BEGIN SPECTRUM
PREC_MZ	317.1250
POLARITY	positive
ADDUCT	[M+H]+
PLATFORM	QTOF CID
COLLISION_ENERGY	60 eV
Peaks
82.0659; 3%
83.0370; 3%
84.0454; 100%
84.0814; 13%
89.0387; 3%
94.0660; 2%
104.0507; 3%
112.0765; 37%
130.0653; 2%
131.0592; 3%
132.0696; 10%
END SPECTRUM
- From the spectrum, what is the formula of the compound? C15H16N4O4
- Assigned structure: CCN1CC(c2nc(-c3cc([N+](=O)[O-])ccc3C)no2)CC1=O
